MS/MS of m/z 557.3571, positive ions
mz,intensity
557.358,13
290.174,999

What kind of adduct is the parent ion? [2M+Na]+. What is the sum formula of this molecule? C15H25NO3. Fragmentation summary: 290.174 C15H25NNaO3+. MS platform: Bruker timsTOF Pro 2. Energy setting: 20 eV. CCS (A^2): 239.6.
